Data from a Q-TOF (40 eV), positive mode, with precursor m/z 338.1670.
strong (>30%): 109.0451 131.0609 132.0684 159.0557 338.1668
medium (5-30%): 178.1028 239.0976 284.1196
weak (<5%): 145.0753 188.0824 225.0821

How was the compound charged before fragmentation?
[M+H]+
Neutral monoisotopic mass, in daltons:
337.1590
What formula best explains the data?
C20H20FN3O
What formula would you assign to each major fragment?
284.1196 C16H15FN3O+; 188.0824 C10H10N3O+; 178.1028 C11H13FN+; 159.0557 C9H7N2O+; 132.0684 C8H8N2+; 131.0609 C8H7N2+; 109.0451 C7H6F+
Identify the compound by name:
N-(cyclopropylmethyl)-N-[(4-fluorophenyl)methyl]-2-{1H-pyrrolo[2,3-b]pyridin-3-yl}acetamide
Any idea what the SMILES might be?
O=C(Cc1c[nH]c2ncccc12)N(Cc1ccc(F)cc1)CC1CC1
